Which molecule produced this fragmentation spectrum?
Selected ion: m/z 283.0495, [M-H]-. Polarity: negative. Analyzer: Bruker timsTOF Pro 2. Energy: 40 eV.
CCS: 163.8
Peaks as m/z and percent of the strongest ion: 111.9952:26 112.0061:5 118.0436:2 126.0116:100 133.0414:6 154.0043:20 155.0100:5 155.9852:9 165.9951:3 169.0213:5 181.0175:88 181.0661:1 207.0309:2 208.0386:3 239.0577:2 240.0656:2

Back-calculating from [M-H]-, 283.0495 + 1.0073 yields a neutral mass of 284.0568 Da.
Accurate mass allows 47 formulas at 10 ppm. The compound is C12H13ClN2O4 (+1.4 ppm, 7 rings plus double bonds).
Observed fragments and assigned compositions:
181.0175 C8H6ClN2O-, loss of C4H6O3
165.9951 C7H3ClN2O-, loss of C5H9O3
133.0414 C7H5N2O-, loss of C5H7ClO3
111.9952 C5H3ClN-, loss of C7H9NO4
Substructures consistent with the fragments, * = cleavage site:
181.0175 *CCN(*)C(=O)c1ccc(Cl)cn1
165.9951 *CN(*)C(=O)c1ccc(Cl)cn1
111.9952 *c1ccc(Cl)cn1
Assigned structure O=C(O)CC1COCCN1C(=O)c1ccc(Cl)cn1; molecular formula C12H13ClN2O4.
